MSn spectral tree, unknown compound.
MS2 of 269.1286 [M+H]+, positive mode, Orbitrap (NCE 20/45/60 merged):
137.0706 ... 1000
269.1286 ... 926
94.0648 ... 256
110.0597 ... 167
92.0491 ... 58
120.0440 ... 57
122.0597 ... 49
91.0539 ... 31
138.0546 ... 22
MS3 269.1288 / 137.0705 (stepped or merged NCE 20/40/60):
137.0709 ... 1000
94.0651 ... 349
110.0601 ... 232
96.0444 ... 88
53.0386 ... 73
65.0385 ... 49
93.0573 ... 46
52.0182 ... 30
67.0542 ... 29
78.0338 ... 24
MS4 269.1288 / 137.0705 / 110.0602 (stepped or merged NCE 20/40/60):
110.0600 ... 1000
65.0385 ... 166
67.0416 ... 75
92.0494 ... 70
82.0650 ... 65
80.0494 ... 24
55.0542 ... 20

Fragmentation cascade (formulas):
C16H17N2O2+, minus C9H8O gives C7H9N2O+, minus CHN gives C6H8NO+
FORMULA: C16H16N2O2
SMILES: C(=O)(NC1c2ccccc2CC1O)c1ccc(C)nc1
